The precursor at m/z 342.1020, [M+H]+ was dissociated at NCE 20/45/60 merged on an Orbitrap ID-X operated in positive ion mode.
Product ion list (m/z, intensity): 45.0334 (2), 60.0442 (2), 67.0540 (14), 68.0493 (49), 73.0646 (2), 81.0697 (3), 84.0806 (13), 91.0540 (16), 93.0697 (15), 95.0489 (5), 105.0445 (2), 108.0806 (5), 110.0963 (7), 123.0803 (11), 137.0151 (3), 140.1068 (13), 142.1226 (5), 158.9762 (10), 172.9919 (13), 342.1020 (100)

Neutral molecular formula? C17H21Cl2NO2. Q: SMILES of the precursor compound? C12CCC(CC(OC)C1)N2C(=O)CCc1ccc(Cl)c(Cl)c1.
